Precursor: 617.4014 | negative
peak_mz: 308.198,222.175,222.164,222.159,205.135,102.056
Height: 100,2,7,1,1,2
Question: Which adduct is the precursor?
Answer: [2M-H]-
Question: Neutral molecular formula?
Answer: C16H27N3O3
Question: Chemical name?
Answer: 3-{3-[3,5-dimethyl-1-(2-methylpropyl)-1H-pyrazol-4-yl]propanamido}butanoic acid
Question: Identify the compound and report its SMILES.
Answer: Cc1nn(CC(C)C)c(C)c1CCC(=O)NC(C)CC(=O)O
Question: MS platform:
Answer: Bruker timsTOF Pro 2
Question: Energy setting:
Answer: 40 eV
Question: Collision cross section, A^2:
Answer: 248.7
